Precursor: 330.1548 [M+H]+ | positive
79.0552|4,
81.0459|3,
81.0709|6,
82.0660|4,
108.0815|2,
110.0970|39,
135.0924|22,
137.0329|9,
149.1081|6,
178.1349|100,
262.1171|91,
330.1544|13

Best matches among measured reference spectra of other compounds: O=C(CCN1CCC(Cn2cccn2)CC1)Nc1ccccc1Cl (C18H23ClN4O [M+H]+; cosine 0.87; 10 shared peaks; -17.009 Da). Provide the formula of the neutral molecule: C14H18F3N5O. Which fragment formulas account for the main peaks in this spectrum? 262.1171 C11H15F3N3O+; 137.0329 C4H4F3N2+; 110.0970 C7H12N+; 82.0660 C5H8N+; 81.0709 C6H9+. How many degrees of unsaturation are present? 7. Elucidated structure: FC(F)(F)Cc1noc(CN2CCC(Cn3cccn3)CC2)n1. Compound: 4-[(1H-pyrazol-1-yl)methyl]-1-{[3-(2,2,2-trifluoroethyl)-1,2,4-oxadiazol-5-yl]methyl}piperidine. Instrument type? Bruker timsTOF Pro 2. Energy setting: 20/40/60 eV combined. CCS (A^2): 167.4.
